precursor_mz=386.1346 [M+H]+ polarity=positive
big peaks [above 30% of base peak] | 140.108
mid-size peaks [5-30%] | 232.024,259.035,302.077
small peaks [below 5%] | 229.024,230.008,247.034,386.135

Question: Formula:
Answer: C20H20FN3O2S
Question: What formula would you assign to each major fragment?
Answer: 302.077 C15H13FN3OS+; 259.035 C13H8FN2OS+; 247.034 C12H8FN2OS+; 229.024 C12H6FN2S+; 140.108 C8H14NO+
Question: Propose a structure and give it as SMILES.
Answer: O=c1[nH]c(CN2CCOC3CCCC32)nc2cc(-c3ccc(F)cc3)sc12
Question: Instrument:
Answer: Bruker timsTOF Pro 2
Question: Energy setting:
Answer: 40 eV
